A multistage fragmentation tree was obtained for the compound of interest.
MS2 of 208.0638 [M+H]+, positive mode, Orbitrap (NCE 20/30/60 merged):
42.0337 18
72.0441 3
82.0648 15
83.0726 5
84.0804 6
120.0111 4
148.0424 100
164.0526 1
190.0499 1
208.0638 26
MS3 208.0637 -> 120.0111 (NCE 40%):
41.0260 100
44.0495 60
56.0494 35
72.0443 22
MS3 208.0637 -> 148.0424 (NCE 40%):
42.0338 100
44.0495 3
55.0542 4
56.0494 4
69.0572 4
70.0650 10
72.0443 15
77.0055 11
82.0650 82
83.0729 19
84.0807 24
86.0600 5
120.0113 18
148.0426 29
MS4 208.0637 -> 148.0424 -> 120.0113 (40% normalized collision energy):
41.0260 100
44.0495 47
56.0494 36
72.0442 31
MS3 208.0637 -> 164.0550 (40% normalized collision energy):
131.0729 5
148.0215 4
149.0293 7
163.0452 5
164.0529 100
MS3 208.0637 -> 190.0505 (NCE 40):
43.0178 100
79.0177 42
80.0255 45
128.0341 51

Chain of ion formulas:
C7H14NO4S+ -(C4H8O2)-> C3H6NO2S+
C7H14NO4S+ -(C2H4O2)-> C5H10NO2S+ -(C2H4)-> C3H6NO2S+
Formula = C7H13NO4S
Smiles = CN1CCS(=O)(=O)CC1CC(=O)O
